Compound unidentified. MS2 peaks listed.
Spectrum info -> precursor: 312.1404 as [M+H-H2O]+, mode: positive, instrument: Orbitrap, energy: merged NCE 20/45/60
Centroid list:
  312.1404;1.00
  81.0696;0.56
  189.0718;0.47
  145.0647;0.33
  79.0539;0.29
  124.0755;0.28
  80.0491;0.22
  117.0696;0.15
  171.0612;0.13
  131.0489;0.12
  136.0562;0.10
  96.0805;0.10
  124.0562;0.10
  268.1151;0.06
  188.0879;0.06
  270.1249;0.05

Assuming [M+H-H2O]+, subtracting the adduct gives 312.1404 + 17.0033 = 329.1437 Da for the neutral.
Elemental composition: C17H20BNO5, +0.7 ppm, RDBE 9.
Interpretation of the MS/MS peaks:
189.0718 C10H10BO3+, loss of C7H9NO
145.0647 C10H9O+, loss of C7H10BNO3
124.0755 C7H10NO+, loss of C10H9BO3
117.0696 C9H9+, loss of C8H10BNO4
81.0696 C6H9+, loss of C11H10BNO4
80.0491 C5H6N+, loss of C12H13BO4
79.0539 C6H7+, loss of C11H12BNO4
Proposed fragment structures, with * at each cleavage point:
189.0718 *C(Cc1coc2ccccc12)B(O)O
145.0647 *C(*)Cc1coc2ccccc12
Confirmed: O=C(NC(Cc1coc2ccccc12)B(O)O)C1CC2CCC1O2 (C17H20BNO5).
